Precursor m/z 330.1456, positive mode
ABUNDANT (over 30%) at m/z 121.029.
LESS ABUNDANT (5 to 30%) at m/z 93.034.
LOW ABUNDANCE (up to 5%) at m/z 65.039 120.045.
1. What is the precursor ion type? [M+H]+
2. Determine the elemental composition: C17H19N3O4
3. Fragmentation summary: 121.029 C7H5O2+, 120.045 C7H6NO+, 93.034 C6H5O+
4. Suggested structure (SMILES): Cc1cc(C2CCCN2C(=O)c2ccc(OCC(N)=O)cc2)no1
5. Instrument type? Bruker timsTOF Pro 2
6. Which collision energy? 60 eV
7. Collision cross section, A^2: 182.1
